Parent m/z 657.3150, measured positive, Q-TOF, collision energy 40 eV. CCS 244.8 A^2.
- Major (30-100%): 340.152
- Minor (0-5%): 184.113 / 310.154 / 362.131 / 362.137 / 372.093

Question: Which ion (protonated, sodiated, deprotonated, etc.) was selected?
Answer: [2M+Na]+
Question: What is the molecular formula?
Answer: C18H23NO4
Question: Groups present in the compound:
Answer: carboxylic acid; amide; methoxy; benzene ring; piperidine
Question: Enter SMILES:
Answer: COc1ccc(CC2CCCCN2C(=O)C2CC2C(=O)O)cc1
